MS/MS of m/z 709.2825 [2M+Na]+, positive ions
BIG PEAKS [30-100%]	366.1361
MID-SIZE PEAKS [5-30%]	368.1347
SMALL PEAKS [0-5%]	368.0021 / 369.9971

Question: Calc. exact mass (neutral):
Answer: 343.1467
Question: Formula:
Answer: C17H21N5OS
Question: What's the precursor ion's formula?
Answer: C34H42N10NaO2S2+
Question: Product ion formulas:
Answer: 366.1361 C17H21N5NaOS+
Question: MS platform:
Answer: Bruker timsTOF Pro 2
Question: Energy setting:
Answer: 20 eV
Question: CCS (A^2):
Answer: 255.2
